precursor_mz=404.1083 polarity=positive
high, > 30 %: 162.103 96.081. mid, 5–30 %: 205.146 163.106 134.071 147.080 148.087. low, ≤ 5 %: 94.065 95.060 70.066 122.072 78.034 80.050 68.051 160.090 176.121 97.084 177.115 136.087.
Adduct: [M+H]+
Monoisotopic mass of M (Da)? 403.1008
Deduce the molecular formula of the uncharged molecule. C18H22BrN5O
Unsaturation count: 10
Propose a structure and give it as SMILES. O=C(CN1CCC(c2n[nH]c(C3CC3)n2)CC1)Nc1ccc(Br)cc1
Which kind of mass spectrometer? Bruker timsTOF Pro 2
CE: 60 eV
CCS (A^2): 263.5
